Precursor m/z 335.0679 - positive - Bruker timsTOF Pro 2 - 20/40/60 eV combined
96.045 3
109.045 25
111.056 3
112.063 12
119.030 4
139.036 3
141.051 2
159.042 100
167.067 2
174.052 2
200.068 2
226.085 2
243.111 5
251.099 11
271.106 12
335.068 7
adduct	[M+H]+
candidate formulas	C13H13F3N2O3S (+2.2 ppm), C14H20FO2PS2 (-6.0 ppm), C15H14ClF3O3 (+6.8 ppm); 105 CHNOPSFCl formulas within 10 ppm
formula	C13H13F3N2O3S
smiles	Cc1noc(NS(=O)(=O)Cc2cccc(C(F)(F)F)c2)c1C
name	N-(3,4-dimethyl-1,2-oxazol-5-yl)-1-[3-(trifluoromethyl)phenyl]methanesulfonamide
